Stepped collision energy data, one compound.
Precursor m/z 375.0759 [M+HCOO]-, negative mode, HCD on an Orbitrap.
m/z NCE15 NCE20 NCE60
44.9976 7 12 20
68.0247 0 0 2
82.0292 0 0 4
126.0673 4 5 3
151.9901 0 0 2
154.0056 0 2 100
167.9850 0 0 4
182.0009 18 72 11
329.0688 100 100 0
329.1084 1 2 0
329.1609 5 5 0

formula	C17H15ClN2O3
smiles	CC(NC(=O)Cn1c(=O)oc2ccc(Cl)cc21)c1ccccc1
